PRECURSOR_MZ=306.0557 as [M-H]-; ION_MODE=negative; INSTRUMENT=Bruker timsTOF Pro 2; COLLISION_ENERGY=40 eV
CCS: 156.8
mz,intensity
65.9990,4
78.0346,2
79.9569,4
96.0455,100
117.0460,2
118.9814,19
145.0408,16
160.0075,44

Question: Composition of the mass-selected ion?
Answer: C13H12N3O4S-
Question: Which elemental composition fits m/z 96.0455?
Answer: C5H6NO-
Question: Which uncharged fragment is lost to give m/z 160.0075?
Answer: C8H6N2O
Question: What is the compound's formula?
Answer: C13H13N3O4S
Question: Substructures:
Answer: lactam, aniline nitrogen, sulfonamide, benzene ring
Question: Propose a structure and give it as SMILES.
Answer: Cc1noc(C)c1S(=O)(=O)N1CC(=O)Nc2ccccc21
